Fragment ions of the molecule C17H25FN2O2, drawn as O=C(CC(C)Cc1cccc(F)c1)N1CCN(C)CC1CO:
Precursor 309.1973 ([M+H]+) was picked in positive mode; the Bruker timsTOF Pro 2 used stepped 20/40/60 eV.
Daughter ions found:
> 70.065;6 C4H8N+
> 82.065;2 C5H8N+
> 83.030;5
> 84.081;4 C5H10N+
> 98.084;6 C5H10N2+
> 109.045;82 C7H6F+
> 113.108;15 C6H13N2+
> 131.119;100 C6H15N2O+
> 146.053;11 C10H7F+
> 161.077;11 C11H10F+
> 179.087;11 C11H12FO+
> 236.146;3 C14H19FNO+
> 291.188;4 C17H24FN2O+
> 309.198;65 C17H26FN2O2+
